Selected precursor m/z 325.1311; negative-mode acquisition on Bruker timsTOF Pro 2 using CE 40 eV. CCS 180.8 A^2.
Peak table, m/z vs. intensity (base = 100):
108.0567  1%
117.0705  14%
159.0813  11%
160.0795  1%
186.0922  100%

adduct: [M-H]-
formula: C17H18N4O3
smiles: Cc1nnc2n1CC(C(=O)O)N(C(=O)c1cccc3c1CCC3)C2
